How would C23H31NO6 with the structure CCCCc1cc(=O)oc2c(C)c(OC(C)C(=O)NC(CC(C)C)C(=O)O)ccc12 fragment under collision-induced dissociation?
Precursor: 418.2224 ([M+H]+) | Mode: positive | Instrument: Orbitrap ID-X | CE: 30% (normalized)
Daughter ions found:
Major, >30%: 259.1320 [C16H19O3+]	86.0959 [C5H12N+]
Moderate, 5-30%: 233.1166 [C14H17O3+]	112.1116 [C7H14N+]	203.0697 [C12H11O3+]
Minor, <5%: 158.1171 [C8H16NO2+]	132.1015 [C6H14NO2+]	372.2160 [C22H30NO4+]	175.0750 [C11H11O2+]	56.0492 [C3H6N+]	231.1374 [C15H19O2+]	131.0572 [C5H9NO3+]
